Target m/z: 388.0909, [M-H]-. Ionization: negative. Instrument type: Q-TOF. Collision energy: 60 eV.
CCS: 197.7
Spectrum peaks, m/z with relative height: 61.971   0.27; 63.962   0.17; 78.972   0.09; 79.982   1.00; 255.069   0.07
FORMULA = C17H19N5O2S2
GROUPS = sulfonamide; pyridine; pyrrolidine; thiophene; pyrimidine
SMILES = NS(=O)(=O)C1CCN(c2nc(-c3cccnc3)nc3sc(C)c(C)c23)C1
NAME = 1-[5,6-dimethyl-2-(pyridin-3-yl)thieno[2,3-d]pyrimidin-4-yl]pyrrolidine-3-sulfonamide
